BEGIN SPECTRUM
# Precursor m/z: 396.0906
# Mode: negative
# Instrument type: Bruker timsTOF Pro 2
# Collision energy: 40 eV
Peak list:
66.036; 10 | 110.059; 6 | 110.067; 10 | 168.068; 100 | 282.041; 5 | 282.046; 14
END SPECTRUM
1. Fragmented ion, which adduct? [M-H]-
2. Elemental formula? C18H21Cl2N3O3
3. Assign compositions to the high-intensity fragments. 282.046 C14H14Cl2NO-; 110.059 C6H8NO-; 66.036 C4H4N-
4. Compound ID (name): 4-(3,4-dichlorophenyl)-N-[4-(3-methyl-1,2,4-oxadiazol-5-yl)oxan-4-yl]butanamide
5. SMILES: Cc1noc(C2(NC(=O)CCCc3ccc(Cl)c(Cl)c3)CCOCC2)n1
